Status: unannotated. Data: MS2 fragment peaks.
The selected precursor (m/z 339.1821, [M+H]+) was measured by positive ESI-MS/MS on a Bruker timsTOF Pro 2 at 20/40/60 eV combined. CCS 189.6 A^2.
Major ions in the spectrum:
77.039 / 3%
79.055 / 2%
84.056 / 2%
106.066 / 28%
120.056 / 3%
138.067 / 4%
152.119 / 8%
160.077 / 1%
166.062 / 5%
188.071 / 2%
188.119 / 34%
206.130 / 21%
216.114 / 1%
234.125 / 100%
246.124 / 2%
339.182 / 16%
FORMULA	C19H22N4O2
SMILES	O=C(Nc1cc(C2CCCC2)[nH]n1)C1CC(=O)N(c2ccccc2)C1
NAME	N-(5-cyclopentyl-1H-pyrazol-3-yl)-5-oxo-1-phenylpyrrolidine-3-carboxamide
